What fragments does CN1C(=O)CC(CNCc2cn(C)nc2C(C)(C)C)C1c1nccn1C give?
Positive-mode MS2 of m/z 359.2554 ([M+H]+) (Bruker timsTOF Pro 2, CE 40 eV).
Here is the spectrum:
Major, 30-100%: 151.1236. Moderate, 5-30%: 97.0765 109.0764. Minor, 0-5%: 123.0922.
